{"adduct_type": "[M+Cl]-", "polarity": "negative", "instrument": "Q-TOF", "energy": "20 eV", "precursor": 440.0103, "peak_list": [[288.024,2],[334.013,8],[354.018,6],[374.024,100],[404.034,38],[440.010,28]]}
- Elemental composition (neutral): C17H15ClF3NO3S
- What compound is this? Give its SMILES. O=C(NC(CO)c1ccc(Cl)cc1C(F)(F)F)c1cc2c(s1)CCOC2
- Name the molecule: N-{1-[4-chloro-2-(trifluoromethyl)phenyl]-2-hydroxyethyl}-4H,6H,7H-thieno[3,2-c]pyran-2-carboxamide
